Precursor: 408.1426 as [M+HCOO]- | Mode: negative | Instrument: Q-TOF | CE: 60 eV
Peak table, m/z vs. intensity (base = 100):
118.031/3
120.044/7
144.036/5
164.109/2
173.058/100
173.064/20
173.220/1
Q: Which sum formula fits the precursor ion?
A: C21H21F3NO4-
Q: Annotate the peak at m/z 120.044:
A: C7H6NO-
Q: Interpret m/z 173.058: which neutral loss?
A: C12H13NO4
Q: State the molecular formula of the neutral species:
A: C20H20F3NO2
Q: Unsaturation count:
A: 10
Q: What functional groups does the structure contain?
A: amide, benzene ring, trifluoromethyl
Q: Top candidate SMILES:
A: CC1COc2ccccc2C1NC(=O)Cc1cccc(CC(F)(F)F)c1
Q: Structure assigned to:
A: N-(3-methyl-3,4-dihydro-2H-1-benzopyran-4-yl)-2-[3-(2,2,2-trifluoroethyl)phenyl]acetamide
